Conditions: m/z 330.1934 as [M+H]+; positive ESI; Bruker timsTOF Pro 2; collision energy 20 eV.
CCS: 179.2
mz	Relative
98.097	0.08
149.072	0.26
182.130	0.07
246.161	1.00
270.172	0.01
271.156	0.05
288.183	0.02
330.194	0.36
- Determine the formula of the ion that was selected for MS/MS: C17H24N5O2+
- The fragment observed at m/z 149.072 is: C8H9N2O+
- Deduce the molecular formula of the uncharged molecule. C17H23N5O2
- What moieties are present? amide; pyrazole
- Which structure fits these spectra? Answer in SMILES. Cc1nc(C2CCCCCN2C(=O)c2[nH]nc3c2CCCC3)no1
- Can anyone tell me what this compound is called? 3-[2-(5-methyl-1,2,4-oxadiazol-3-yl)azepane-1-carbonyl]-4,5,6,7-tetrahydro-2H-indazole
